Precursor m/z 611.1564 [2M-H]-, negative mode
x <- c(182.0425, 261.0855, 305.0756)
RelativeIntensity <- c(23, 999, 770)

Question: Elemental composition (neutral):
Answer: C15H12F2N2O3
Question: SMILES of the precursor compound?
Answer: C(C)(NC(=O)c1cccc(C(=O)O)n1)c1ccc(F)c(F)c1
Question: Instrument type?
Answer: Bruker timsTOF Pro 2
Question: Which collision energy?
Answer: stepped 20/40/60 eV
Question: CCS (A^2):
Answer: 239.2
